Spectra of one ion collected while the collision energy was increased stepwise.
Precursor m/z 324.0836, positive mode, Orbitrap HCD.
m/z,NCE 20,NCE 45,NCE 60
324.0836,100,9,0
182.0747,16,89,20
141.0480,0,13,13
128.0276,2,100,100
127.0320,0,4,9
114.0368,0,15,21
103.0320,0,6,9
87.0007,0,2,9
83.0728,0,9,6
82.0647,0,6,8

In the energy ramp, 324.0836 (C14H18N3O2S2+) starts as the base peak and 128.0276 (C4H6N3S+) ends as it.
adduct: [M+H]+
fragments: 182.0747 C8H12N3S+; 141.0480 C6H9N2S+; 128.0276 C4H6N3S+
formula: C14H17N3O2S2
smiles: c1(N2CCC(S(=O)(=O)c3ccccc3)CC2)nc(C)ns1
